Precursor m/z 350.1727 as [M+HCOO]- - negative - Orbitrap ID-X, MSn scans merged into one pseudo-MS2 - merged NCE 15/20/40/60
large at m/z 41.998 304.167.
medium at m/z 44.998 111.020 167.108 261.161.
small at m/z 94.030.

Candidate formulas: C16H23N3O3 (+1.8 ppm), C13H24FN3O4 (-1.9 ppm), C15H28ClNO3 (-4.2 ppm); 7 CHNOPSFCl formulas within 5 ppm. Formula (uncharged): C16H23N3O3. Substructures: amide, pyrimidine. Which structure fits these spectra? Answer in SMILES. C1CCCC(C2CC2C(=O)NCCn2ccc(=O)[nH]c2=O)C1.
